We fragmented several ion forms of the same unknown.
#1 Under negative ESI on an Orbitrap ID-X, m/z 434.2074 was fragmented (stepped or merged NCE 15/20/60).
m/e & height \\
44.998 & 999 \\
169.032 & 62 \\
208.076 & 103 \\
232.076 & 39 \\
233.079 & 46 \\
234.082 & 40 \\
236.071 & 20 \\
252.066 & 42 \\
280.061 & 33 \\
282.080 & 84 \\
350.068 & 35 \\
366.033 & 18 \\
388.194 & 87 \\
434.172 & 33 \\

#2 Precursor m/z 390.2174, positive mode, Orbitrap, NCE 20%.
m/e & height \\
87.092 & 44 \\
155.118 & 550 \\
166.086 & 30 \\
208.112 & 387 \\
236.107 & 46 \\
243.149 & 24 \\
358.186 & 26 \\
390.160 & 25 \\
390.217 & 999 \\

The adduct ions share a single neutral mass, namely 389.2092 from 434.2074 as [M+HCOO]-, 389.2101 from 390.2174 as [M+H]+.
FORMULA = C24H27N3O2
FRAGMENTS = from the [M+HCOO]- precursor, 232.076 C16H10NO-, 208.076 C14H10NO-
SMILES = O=C(C1CC1)N1CCN(C(=O)C(c2ccccc2)N2CCc3ccccc32)CC1
